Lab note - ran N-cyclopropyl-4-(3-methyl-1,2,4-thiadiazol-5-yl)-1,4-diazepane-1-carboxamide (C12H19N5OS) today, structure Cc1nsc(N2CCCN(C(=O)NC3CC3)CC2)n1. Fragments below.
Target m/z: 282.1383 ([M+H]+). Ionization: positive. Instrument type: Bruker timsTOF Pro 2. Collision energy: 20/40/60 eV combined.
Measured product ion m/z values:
large: 225.0811; 199.1023; 197.0501. medium: 282.1387; 156.0600; 142.0444; 128.0288. small: 184.0546; 183.0714; 182.0759; 157.0440; 141.0491; 115.0334; 113.0176; 101.0175; 88.0221.
CCS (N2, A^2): 155.9
